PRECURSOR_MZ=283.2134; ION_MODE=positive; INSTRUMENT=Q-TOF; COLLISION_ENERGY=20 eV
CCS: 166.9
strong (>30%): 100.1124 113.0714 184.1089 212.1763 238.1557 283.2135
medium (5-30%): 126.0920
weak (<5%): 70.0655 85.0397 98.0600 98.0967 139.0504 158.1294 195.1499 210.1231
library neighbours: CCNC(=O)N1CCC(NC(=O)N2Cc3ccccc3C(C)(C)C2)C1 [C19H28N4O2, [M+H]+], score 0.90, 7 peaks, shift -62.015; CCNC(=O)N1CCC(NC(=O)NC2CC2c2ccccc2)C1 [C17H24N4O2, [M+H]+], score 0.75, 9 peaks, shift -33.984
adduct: [M+H]+
formula: C14H26N4O2
neutral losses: C2H7N (dimethylamine or ethylamine) to 238.1557
name: N-ethyl-3-{[ethyl(2-methylprop-2-en-1-yl)carbamoyl]amino}pyrrolidine-1-carboxamide
smiles: C=C(C)CN(CC)C(=O)NC1CCN(C(=O)NCC)C1
